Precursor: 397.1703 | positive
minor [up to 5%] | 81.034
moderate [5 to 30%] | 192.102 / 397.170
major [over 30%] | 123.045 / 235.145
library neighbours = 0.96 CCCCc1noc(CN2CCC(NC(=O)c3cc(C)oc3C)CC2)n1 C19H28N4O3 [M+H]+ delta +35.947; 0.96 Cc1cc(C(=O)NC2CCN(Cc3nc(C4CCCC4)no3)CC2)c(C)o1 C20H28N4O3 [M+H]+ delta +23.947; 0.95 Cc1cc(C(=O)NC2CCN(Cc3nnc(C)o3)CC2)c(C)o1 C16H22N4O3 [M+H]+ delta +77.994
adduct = [M+H]+
neutral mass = 396.1620
formula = C21H24N4O2S
fragments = 235.145 C13H19N2O2+, 192.102 C11H14NO2+, 123.045 C7H7O2+, 81.034 C5H5O+
groups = amide; tertiary amine; benzene ring; piperidine; furan
smiles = Cc1cc(C(=O)NC2CCN(Cc3nnc(-c4ccccc4)s3)CC2)c(C)o1
instrument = Bruker timsTOF Pro 2
collision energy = 20/40/60 eV combined
ccs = 202.4
